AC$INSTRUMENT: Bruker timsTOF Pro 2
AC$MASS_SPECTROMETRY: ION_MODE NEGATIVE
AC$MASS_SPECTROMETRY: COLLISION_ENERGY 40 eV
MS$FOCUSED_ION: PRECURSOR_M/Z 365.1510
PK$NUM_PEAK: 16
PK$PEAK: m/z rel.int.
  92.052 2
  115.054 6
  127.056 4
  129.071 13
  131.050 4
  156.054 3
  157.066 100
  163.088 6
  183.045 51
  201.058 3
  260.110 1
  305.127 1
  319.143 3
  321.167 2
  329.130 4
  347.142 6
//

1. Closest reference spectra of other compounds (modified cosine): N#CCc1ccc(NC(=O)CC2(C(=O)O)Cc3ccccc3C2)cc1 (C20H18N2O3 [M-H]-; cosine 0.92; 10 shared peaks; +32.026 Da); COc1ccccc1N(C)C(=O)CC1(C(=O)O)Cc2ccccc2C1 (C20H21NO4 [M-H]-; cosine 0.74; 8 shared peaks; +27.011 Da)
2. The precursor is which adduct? [M-H]-
3. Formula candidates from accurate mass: C21H22N2O4 (+0.9 ppm), C11H20F6N6O (-5.5 ppm), C18H26N2O4S (-8.3 ppm), C18H32Cl2OS (+8.7 ppm); 81 CHNOPSFCl formulas within 10 ppm
4. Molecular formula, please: C21H22N2O4
5. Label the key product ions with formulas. 347.142 C21H19N2O3-, 183.045 C12H7O2-, 157.066 C11H9O-, 129.071 C10H9-, 115.054 C9H7-
6. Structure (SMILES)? CC(=O)NCc1ccc(NC(=O)CC2(C(=O)O)Cc3ccccc3C2)cc1
7. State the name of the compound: 2-({[4-(acetamidomethyl)phenyl]carbamoyl}methyl)-2,3-dihydro-1H-indene-2-carboxylic acid
